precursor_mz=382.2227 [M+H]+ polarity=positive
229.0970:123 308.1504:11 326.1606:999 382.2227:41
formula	C21H27N5O2
fragments	326.1606 C17H20N5O2+, 229.0970 C13H13N2O2+
smiles	CCCOc1cn(-c2ccccc2)nc1C(=O)Nc1cc(C)nn1C(C)(C)C
name	N-(1-tert-butyl-3-methyl-1H-pyrazol-5-yl)-1-phenyl-4-propoxy-1H-pyrazole-3-carboxamide
instrument	Orbitrap ID-X
collision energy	NCE 15%
